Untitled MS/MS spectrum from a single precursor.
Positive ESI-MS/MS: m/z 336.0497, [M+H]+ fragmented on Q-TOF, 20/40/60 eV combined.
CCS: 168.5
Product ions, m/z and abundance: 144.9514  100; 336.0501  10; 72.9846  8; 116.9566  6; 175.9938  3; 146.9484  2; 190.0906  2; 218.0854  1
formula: C13H18ClNO3S2
smiles: CN(C(=O)c1ccc(Cl)s1)C1CCCCC1S(C)(=O)=O
